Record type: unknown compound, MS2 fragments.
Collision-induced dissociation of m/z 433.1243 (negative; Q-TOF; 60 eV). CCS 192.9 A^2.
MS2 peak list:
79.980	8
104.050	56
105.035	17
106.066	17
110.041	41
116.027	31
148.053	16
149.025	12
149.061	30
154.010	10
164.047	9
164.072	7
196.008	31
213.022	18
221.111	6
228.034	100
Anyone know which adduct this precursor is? [M-H]-
Suggest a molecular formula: C21H23FN2O5S
Compound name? methyl 2-[4-({4-[(4-fluorophenyl)carbamoyl]piperidin-1-yl}sulfonyl)phenyl]acetate
Canonical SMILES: COC(=O)Cc1ccc(S(=O)(=O)N2CCC(C(=O)Nc3ccc(F)cc3)CC2)cc1
